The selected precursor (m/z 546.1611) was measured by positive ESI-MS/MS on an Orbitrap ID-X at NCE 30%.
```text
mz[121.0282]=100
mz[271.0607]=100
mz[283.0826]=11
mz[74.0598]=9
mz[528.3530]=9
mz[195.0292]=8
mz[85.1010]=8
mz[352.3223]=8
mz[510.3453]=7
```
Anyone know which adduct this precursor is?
[M+NH4]+
Which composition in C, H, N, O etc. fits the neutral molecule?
C26H24O12
